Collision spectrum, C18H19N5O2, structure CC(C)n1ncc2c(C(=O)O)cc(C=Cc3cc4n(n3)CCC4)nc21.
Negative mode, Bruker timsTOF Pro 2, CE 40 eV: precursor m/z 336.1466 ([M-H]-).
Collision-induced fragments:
ABUNDANT, above 30% of base peak	249.102, 292.156 [C17H18N5-]
LESS ABUNDANT, 5-30%	182.071 [C11H8N3-], 209.108, 220.087, 221.093, 237.114, 265.146, 266.142 [C15H16N5-]
LOW ABUNDANCE, below 5%	193.064, 194.085, 222.092, 248.094 [C14H10N5-], 251.126
